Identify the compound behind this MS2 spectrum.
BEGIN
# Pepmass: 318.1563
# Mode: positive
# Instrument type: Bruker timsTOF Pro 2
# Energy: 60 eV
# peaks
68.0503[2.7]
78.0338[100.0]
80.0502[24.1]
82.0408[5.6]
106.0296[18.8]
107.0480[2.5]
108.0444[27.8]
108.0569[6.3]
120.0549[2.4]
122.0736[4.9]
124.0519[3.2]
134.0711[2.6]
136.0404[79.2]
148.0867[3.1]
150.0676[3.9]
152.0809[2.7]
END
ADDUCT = [M+H]+
NEUTRAL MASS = 317.1488
PRECURSOR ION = C15H20N5O3+
FRAGMENTS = 136.0404 C7H6NO2+, 108.0444 C6H6NO+, 78.0338 C5H4N+
FORMULA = C15H19N5O3
RDBE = 9
GROUPS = amide, methoxy, pyridine
SMILES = COc1ncccc1C(=O)N(C)CC1OCCC1c1ncn[nH]1
